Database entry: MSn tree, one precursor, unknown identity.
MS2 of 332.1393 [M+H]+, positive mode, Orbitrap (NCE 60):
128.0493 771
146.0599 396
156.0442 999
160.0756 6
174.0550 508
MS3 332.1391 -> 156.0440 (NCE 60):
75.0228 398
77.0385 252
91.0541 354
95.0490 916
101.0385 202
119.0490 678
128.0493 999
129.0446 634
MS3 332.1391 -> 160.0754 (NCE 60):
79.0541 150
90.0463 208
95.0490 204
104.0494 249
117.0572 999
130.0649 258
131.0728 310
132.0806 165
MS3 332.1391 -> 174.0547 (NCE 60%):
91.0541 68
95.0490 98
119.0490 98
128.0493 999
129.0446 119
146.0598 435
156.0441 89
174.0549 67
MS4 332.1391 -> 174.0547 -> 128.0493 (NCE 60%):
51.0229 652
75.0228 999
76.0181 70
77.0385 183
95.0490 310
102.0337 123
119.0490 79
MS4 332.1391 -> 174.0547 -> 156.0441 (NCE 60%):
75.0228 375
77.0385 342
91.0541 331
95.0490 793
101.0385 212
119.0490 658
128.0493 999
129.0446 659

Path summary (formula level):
C20H18N3O2+ -(C10H12N2O)-> C10H6NO+
C20H18N3O2+ -(C10H8N2O)-> C10H10NO+
C20H18N3O2+ -(C10H10N2)-> C10H8NO2+ -(CH2O2)-> C9H6N+
C20H18N3O2+ -(C10H10N2)-> C10H8NO2+ -(H2O)-> C10H6NO+
1. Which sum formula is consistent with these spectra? C20H17N3O2
2. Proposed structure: c1cc(C(N)=O)c2c(c1)N(C(=O)c1cccc3cccnc13)CCC2
3. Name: 1-(quinoline-8-carbonyl)-1,2,3,4-tetrahydroquinoline-5-carboxamide
